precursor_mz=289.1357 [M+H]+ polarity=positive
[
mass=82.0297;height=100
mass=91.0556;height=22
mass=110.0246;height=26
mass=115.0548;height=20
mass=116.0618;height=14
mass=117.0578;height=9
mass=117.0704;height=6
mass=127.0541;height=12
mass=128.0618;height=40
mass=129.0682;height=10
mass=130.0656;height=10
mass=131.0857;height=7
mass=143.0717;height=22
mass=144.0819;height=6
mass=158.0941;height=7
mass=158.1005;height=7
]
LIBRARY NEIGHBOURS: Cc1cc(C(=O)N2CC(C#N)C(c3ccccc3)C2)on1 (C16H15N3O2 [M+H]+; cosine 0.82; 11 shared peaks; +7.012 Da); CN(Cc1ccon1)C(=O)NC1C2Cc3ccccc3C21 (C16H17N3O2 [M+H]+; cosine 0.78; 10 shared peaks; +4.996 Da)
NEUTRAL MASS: 288.1274
CANDIDATE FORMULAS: C16H17FN2O2 (+3.5 ppm), C13H21FN2O2S (-8.2 ppm), C13H18F6 (-9.9 ppm); 28 CHNOPSFCl formulas within 10 ppm
FORMULA: C16H17FN2O2
FRAGMENTS: 143.0717 C10H9N+, 131.0857 C10H11+, 130.0656 C9H8N+, 128.0618 C10H8+, 127.0541 C10H7+, 117.0704 C9H9+, 116.0618 C9H8+, 110.0246 C5H4NO2+
SMILES: Cc1cc(C(=O)N2CCC(F)(c3ccccc3C)C2)on1
INSTRUMENT: Bruker timsTOF Pro 2
COLLISION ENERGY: 60 eV
CCS: 168.0
